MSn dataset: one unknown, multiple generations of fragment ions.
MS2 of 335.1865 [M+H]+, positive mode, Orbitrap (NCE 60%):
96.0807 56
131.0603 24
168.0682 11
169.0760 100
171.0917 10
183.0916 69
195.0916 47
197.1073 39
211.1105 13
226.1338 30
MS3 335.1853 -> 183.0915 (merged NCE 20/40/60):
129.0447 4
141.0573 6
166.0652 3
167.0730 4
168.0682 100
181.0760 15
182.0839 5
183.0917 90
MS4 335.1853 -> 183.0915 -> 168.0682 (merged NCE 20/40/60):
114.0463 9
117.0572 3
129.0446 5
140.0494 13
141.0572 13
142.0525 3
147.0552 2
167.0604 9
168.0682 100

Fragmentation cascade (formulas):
C20H23N4O+ -(C8H12N2O)-> C12H11N2+ -(CH3)-> C11H8N2+
Candidate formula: C20H22N4O. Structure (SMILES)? c1cnc2nc(C3CCN(Cc4cc(C5CC5)on4)CC3)ccc2c1. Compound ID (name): 2-{1-[(5-cyclopropyl-1,2-oxazol-3-yl)methyl]piperidin-4-yl}-1,8-naphthyridine.
